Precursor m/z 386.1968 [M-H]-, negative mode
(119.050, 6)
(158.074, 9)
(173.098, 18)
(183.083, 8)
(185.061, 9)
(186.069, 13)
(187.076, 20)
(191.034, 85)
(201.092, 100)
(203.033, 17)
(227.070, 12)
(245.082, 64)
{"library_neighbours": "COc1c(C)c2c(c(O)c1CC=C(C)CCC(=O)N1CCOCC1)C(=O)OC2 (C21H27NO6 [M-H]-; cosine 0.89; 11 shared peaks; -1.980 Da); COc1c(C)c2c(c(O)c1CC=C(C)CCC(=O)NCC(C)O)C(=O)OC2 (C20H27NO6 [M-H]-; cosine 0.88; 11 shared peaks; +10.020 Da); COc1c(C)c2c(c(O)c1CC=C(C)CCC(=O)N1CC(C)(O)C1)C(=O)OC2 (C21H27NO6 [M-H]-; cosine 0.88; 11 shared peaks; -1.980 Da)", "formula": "C22H29NO5", "fragments": "245.082 C14H13O4-; 201.092 C13H13O2-; 191.034 C10H7O4-", "smiles": "COc1c(C)c2c(c(O)c1CC=C(C)CCC(=O)N1CCCCC1)C(=O)OC2", "instrument": "Bruker timsTOF Pro 2", "collision_energy": "60 eV", "ccs": "190.0"}
